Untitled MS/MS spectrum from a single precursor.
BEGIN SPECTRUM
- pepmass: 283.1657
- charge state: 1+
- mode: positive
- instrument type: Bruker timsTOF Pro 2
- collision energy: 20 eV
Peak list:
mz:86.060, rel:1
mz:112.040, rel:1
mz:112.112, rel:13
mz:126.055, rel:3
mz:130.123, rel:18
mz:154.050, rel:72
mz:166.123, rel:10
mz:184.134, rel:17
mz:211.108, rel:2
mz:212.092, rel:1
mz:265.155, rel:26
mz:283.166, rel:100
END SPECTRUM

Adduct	[M+H]+
Formula	C14H22N2O4
Smiles	C(CC(=O)N1CC(C)OC(C)(C)C1)N1C(=O)CCC1=O
Name	1-[3-oxo-3-(2,2,6-trimethylmorpholin-4-yl)propyl]pyrrolidine-2,5-dione
